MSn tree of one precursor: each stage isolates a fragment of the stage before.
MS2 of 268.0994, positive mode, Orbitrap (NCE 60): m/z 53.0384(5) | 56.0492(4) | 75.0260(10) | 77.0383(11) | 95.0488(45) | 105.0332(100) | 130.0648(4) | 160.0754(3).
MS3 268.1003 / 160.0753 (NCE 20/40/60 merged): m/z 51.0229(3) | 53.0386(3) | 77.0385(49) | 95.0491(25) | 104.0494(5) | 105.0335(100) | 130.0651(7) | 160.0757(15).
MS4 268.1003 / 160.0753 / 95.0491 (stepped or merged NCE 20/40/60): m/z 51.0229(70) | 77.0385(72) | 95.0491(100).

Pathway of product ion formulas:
C13H18NO3S+, minus C3H8O2S gives C10H10NO+
1. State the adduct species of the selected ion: [M+H]+
2. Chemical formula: C13H17NO3S
3. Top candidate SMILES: CCSCCC(NC(=O)c1ccccc1)C(=O)O
